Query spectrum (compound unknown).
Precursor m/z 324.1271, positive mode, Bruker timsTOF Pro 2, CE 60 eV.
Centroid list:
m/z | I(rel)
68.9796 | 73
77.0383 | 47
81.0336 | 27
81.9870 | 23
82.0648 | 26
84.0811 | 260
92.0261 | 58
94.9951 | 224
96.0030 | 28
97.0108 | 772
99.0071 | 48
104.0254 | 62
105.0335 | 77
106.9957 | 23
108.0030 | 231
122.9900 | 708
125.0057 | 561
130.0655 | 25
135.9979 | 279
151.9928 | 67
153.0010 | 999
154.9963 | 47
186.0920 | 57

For [M+H]+ the neutral molecule weighs 324.1271 - 1.0073 = 323.1198.
Got 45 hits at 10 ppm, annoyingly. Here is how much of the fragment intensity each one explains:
C16H21NO4S +2.1 ppm, 97%
C10H22N5O3PS +5.3 ppm, 97%
C14H18FN5OS -5.5 ppm, 75%
C9H18FN7O3S +6.9 ppm, 97%
Result: C16H21NO4S (+2.1 ppm, RDBE 7). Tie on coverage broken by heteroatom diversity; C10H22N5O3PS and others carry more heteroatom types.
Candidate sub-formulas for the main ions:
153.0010 C7H5O2S+, loss of C9H17NO2
135.9979 C7H4OS+, loss of C9H18NO3
125.0057 C6H5OS+, loss of C10H17NO3
122.9900 C6H3OS+, loss of C10H19NO3
108.0030 C6H4S+, loss of C10H18NO4
97.0108 C5H5S+, loss of C11H17NO4
84.0811 C5H10N+, loss of C11H12O4S; tetrahydropyridinium (piperidine type)
Compound: (2R)-1-[4-(propane-2-sulfinyl)benzoyl]piperidine-2-carboxylic acid. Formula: C16H21NO4S. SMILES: CC(C)S(=O)c1ccc(C(=O)N2CCCCC2C(=O)O)cc1.
Be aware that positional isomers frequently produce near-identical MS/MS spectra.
